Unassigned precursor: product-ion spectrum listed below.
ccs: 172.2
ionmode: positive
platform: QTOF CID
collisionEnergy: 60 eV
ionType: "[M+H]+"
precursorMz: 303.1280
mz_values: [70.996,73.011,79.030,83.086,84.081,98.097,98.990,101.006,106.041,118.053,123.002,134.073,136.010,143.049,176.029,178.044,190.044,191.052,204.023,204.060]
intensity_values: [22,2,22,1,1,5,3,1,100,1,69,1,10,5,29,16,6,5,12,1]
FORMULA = C15H18N4OS
SMILES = CCC1CCN(C(=O)c2sc(-c3ncccn3)nc2C)C1
